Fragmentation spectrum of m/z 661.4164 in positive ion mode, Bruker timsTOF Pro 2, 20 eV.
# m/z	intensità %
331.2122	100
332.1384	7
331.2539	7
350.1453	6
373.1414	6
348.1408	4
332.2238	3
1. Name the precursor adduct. [2M+H]+
2. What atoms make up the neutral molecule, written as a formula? C18H26N4O2
